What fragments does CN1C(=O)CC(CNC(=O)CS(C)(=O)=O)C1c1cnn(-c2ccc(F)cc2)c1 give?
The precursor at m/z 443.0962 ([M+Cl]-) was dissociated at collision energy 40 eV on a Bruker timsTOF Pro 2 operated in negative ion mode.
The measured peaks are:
High: 93.002 | Mid: 77.979 | Low: 313.109
